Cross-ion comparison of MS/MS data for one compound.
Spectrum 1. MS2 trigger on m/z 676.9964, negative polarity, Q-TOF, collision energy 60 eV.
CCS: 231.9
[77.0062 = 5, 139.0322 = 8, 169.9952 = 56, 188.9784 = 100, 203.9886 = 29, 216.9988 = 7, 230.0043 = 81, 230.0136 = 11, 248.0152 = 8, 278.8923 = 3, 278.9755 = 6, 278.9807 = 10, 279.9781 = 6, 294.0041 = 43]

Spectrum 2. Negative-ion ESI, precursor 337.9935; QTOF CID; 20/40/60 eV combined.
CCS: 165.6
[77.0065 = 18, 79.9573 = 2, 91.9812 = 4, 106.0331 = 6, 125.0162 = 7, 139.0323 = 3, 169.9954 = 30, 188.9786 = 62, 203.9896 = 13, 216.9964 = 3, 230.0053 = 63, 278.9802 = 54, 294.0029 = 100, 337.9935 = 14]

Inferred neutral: 339.0018 from 676.9964 as [2M-H]-, 339.0008 from 337.9935 as [M-H]-
1. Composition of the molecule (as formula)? C11H14ClNO5S2
2. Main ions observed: from the [2M-H]- precursor, 248.0152 C9H11ClNO3S-; 230.0043 C9H9ClNO2S-; 203.9886 C7H7ClNO2S-; 188.9784 C7H6ClO2S-; 169.9952 C3H8NO3S2-
3. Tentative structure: Clc1cc(C(=O)O)c(C)c(S(=O)(=O)NCC[S+](C)[O-])c1
4. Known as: 5-chloro-3-[(2-methanesulfinylethyl)sulfamoyl]-2-methylbenzoic acid
